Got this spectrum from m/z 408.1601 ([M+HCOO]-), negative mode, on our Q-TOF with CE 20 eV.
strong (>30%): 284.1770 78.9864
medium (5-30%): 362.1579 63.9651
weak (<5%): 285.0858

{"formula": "C18H25N3O3S", "fragments": "362.1579 C18H24N3O3S-; 284.1770 C17H22N3O-; 78.9864 CH3O2S-", "neutral_losses": "CH2O2 (formic acid from the adduct) to 362.1579", "smiles": "CS(=O)(=O)N(CC(=O)NC1CCCCCCC1)c1cccc(C#N)c1"}
